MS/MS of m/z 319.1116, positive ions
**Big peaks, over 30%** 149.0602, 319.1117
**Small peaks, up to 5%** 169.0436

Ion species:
[M+H]+
Calculate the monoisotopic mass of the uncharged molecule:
318.1038
Possible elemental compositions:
C16H18N2O3S (+1.6 ppm), C13H25ClF2S2 (-3.5 ppm), C17H11FN6 (+4.4 ppm), C10H20F2N2O5S (-5.6 ppm), C14H15FN6S (-6.2 ppm); 64 CHNOPSFCl formulas within 10 ppm
Elemental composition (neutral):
C16H18N2O3S
For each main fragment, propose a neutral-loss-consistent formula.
149.0602 C9H9O2+
Propose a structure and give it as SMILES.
c1cc(CN2CCOC(c3nccs3)C2)c2c(c1)OCCO2
Molecule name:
4-[(2,3-dihydro-1,4-benzodioxin-5-yl)methyl]-2-(1,3-thiazol-2-yl)morpholine
Instrument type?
Bruker timsTOF Pro 2
Energy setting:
20 eV
CCS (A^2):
166.2
